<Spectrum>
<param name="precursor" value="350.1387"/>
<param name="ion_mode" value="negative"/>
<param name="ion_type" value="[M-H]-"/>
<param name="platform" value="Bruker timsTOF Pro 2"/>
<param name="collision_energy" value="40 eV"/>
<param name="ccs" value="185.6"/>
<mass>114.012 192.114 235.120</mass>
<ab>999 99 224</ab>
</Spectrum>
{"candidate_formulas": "C16H21F4NO3 (+0.6 ppm), C16H22ClN5O2 (-0.6 ppm), C18H22FNO5 (-6.3 ppm), C16H21N3O6 (+8.4 ppm), C19H26FNS2 (-8.8 ppm); 57 CHNOPSFCl formulas within 10 ppm", "formula": "C16H22ClN5O2", "precursor_ion": "C16H21ClN5O2-", "smiles": "Cn1cc(Cl)cc1C(=O)NC1CCCCC1Cc1n[nH]c(=O)n1C"}
